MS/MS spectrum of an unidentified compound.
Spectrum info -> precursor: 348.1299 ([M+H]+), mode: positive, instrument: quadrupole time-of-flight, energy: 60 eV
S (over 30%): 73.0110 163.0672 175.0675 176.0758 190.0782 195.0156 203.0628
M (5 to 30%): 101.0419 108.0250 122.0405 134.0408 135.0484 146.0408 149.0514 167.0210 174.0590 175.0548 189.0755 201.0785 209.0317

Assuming [M+H]+, subtracting the adduct gives 348.1299 - 1.0073 = 347.1226 Da for the neutral.
Mass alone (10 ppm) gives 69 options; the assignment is C16H18FN5OS, error +2.9 ppm, RDBE 10.
Interpreting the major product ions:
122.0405 C7H5FN+, loss of C9H14N4OS
108.0250 C6H3FN+, loss of C10H16N4OS
101.0419 C5H9S+, loss of C11H10FN5O
73.0110 C3H5S+, loss of C13H14FN5O
Suggested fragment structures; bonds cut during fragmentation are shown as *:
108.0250 *Nc1cc(*)ccc1F
101.0419 *C1(SC)CCC1
The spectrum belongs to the C16H18FN5OS compound Fc1ccc(-n2nnnc2C2CC2)cc1NC(=O)C1(SC)CCC1.
Remember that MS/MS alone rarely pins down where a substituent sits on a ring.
